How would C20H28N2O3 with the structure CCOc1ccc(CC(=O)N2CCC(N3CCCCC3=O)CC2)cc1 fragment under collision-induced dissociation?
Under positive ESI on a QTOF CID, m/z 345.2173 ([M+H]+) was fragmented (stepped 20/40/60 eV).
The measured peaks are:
**TALL [above 30% of base peak]** 107.050; 183.150; 345.218
**MEDIUM [5-30%]** 84.081; 100.076; 135.081; 166.123
**SHORT [below 5%]** 77.039; 246.149
Ion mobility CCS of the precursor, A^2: 188.7
